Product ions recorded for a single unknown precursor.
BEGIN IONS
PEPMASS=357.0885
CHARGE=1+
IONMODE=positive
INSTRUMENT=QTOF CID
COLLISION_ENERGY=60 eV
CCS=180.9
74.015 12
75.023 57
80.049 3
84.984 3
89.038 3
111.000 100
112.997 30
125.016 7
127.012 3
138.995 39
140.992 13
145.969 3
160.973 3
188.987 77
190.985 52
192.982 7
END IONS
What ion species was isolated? [M+H]+
So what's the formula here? C15H18Cl2N4O2
Can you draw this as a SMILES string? COc1cc(Cl)c(CN2CC(OC)C(c3c[nH]nn3)C2)cc1Cl
Any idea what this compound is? 4-[(3S,4S)-1-[(2,5-dichloro-4-methoxyphenyl)methyl]-4-methoxypyrrolidin-3-yl]-1H-1,2,3-triazole
